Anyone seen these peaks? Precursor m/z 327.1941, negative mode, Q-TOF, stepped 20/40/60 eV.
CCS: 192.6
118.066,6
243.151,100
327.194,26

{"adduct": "[M-H]-", "formula": "C17H24N6O", "smiles": "Cc1cc(C(=O)NC2CCCCC2)ccc1NCc1nnnn1C"}
